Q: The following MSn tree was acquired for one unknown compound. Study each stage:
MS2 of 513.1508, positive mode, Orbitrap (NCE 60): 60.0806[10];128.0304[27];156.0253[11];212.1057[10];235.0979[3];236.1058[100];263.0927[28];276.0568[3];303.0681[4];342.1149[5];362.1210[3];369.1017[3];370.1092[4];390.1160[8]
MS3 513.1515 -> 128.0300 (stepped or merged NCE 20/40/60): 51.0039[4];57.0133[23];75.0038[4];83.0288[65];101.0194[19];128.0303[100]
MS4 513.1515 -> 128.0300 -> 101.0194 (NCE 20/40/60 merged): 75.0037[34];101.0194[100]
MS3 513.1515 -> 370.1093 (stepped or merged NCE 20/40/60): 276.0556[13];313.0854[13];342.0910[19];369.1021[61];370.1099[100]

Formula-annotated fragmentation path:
C24H23F2N6O3S+ -(C18H19N5O3S)-> C6H4F2N+ -(CHN)-> C5H3F2+
Question: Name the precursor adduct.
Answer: [M+H]+
Question: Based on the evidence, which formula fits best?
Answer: C24H22F2N6O3S
Question: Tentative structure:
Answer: C(=O)(c1c(F)ccc(NS(=O)(=O)N(C)CC)c1F)c1c[nH]c2ncc(-c3cnc(C4CC4)nc3)cc12
